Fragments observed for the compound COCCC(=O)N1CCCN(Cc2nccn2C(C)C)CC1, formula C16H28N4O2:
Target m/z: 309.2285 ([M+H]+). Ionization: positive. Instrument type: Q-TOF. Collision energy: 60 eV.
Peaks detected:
70.066 <4> (C4H8N+) / 81.045 <100> (C4H5N2+) / 82.066 <8> (C5H8N+) / 84.081 <3> (C5H10N+) / 96.081 <5> (C6H10N+) /
112.076 <4> (C6H10NO+) / 113.107 <4> (C6H13N2+) / 123.092 <4> (C7H11N2+) / 124.076 <42> (C7H10NO+) / 156.102 <10> (C8H14NO2+)
